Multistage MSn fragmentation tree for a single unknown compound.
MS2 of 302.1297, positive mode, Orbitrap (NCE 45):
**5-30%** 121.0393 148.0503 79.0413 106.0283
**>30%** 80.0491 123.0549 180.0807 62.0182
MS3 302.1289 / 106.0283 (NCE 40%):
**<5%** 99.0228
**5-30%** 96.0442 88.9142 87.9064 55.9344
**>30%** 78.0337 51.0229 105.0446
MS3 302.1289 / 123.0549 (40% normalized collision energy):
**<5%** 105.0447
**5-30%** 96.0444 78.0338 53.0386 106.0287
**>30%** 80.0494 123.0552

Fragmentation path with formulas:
C19H16N3O+, minus C13H12N2 gives C6H4NO+
C19H16N3O+, minus C13H9N gives C6H7N2O+
1. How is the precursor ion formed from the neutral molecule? [M+H]+
2. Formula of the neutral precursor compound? C19H15N3O
3. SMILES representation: c1ccc(C(=O)NN=Cc2ccc3c4c(cccc24)CC3)cn1
